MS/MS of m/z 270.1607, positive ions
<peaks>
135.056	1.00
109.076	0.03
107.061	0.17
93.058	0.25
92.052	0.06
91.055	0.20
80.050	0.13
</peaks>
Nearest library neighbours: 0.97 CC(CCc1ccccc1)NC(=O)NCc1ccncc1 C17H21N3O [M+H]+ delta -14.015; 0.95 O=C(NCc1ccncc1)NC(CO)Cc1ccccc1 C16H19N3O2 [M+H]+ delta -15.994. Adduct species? [M+H]+. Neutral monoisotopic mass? 269.1528. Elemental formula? C16H19N3O. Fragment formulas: 135.056 C7H7N2O+, 107.061 C6H7N2+, 93.058 C6H7N+, 91.055 C7H7+, 80.050 C5H6N+. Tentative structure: O=C(NCCCc1ccccc1)NCc1ccncc1. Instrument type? Bruker timsTOF Pro 2. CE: 40 eV. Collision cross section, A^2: 168.9.
